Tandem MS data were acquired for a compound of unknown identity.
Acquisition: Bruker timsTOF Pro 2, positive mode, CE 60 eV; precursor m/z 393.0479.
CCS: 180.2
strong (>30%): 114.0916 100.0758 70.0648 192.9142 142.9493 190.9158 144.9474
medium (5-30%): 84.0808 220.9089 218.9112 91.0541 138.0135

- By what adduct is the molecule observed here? [M+H]+
- Calculate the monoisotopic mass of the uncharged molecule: 392.0405
- Give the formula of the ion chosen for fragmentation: C14H22BrN2O4S+
- what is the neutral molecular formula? C14H21BrN2O4S
- How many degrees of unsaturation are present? 5
- Structure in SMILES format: CCOc1ccc(Br)cc1S(=O)(=O)NCCN1CCOCC1
